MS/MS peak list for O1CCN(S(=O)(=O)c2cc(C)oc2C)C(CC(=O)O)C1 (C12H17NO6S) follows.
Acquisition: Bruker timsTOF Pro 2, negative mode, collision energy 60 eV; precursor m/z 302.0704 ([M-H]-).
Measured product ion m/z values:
LARGE [> 30 %] | 63.963 [O2S-] 64.971 [HO2S-] 95.051 [C6H7O-]
MEDIUM [5–30 %] | 105.996 [C2H4NO2S-] 79.019 [C5H3O-] 93.035 [C6H5O-] 164.038 [C5H10NO3S-]
SMALL [≤ 5 %] | 81.034 [C5H5O-] 94.065 [C6H8N-]
Collision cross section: 165.8
